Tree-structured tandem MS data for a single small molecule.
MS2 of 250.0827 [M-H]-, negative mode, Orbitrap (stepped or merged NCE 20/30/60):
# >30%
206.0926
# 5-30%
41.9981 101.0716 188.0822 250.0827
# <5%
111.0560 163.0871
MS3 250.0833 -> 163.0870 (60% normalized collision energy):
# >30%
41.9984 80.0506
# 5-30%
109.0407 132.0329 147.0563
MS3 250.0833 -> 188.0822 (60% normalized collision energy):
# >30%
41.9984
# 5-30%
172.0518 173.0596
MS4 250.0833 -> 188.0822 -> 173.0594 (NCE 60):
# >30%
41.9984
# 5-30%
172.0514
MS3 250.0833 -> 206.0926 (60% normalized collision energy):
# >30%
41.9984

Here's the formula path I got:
C11H12N3O4- -(C2HNO3)-> C9H11N2O-
C11H12N3O4- -(CH2O3)-> C10H10N3O- -(CH3)-> C9H7N3O-
C11H12N3O4- -(CO2)-> C10H12N3O2-
{"formula": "C11H13N3O4", "smiles": "CC(C)(NC(=O)c1ccc(C(=O)O)cn1)C(N)=O"}
